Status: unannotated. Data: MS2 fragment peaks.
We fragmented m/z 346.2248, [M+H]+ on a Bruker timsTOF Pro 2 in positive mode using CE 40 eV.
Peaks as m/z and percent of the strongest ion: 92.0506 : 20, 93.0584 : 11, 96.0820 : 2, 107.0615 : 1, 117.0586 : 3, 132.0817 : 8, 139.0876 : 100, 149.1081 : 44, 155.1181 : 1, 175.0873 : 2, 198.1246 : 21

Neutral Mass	345.2165
Precursor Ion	C18H28N5O2+
Fragments	198.1246 C9H16N3O2+, 149.1081 C9H13N2+, 139.0876 C7H11N2O+, 132.0817 C9H10N+, 93.0584 C6H7N+, 92.0506 C6H6N+
Formula	C18H27N5O2
Rdbe	8
Groups	amide; tertiary amine; urea; pyridine; piperidine
Smiles	CNC(=O)CN1CCC(NC(=O)N(Cc2ccccn2)C2CC2)CC1
